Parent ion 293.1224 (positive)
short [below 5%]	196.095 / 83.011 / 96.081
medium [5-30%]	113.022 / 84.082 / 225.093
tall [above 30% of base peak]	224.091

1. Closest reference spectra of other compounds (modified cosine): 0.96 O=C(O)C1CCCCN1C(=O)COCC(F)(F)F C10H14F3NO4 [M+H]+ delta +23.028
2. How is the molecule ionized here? [M+H]+
3. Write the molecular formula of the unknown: C11H15F3N4O2
4. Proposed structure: O=C(COCC(F)(F)F)N1CCCC1Cn1ccnn1
5. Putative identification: 1-[(2S)-2-[(1H-1,2,3-triazol-1-yl)methyl]pyrrolidin-1-yl]-2-(2,2,2-trifluoroethoxy)ethan-1-one
6. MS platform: Bruker timsTOF Pro 2
7. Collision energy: 20/40/60 eV combined
8. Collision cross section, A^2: 155.5
